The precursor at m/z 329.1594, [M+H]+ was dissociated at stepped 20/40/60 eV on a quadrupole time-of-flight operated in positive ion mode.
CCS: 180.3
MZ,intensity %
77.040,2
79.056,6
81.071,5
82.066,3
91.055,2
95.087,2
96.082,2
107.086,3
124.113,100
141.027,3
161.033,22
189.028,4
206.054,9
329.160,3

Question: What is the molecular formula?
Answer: C15H19F3N4O
Question: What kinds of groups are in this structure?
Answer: amide, primary amine, pyrimidine, trifluoromethyl
Question: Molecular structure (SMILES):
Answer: Cc1cc(C(F)(F)F)nc(C(=O)NC2CCC3(CC2)CC3N)n1
